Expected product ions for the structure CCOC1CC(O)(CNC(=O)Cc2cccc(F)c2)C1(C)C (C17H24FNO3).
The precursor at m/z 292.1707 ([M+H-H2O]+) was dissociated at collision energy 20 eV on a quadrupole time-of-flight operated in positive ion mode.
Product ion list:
major (> 30 %)	110.097 [C7H12N+],111.081 [C7H11O+]
moderate (5–30 %)	93.070 [C7H9+],95.086 [C7H11+],109.046 [C7H6F+],139.112 [C9H15O+],154.066 [C8H9FNO+],156.139 [C9H18NO+],246.129 [C15H17FNO+],292.172 [C17H23FNO2+]
minor (≤ 5 %)	68.049 [C4H6N+],128.108 [C7H14NO+],218.133 [C14H17FN+]
